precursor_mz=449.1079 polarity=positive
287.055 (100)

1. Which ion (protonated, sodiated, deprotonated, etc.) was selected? [M+H]+
2. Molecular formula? C21H20O11
3. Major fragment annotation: 287.055 C15H11O6+
4. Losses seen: C6H10O5 (an anhydrohexose) to 287.055
5. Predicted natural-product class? Shikimates and Phenylpropanoids; Flavonoids; Flavonols
6. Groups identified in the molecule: phenol, alcohol, glycoside, benzene ring
7. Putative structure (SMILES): O=c1c(OC2OC(CO)C(O)C(O)C2O)c(-c2ccc(O)cc2)oc2cc(O)cc(O)c12
8. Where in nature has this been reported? Camellia sinensis, Phaseolus vulgaris, Ginkgo biloba and 534 more
9. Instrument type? Orbitrap ID-X
10. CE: NCE 20%
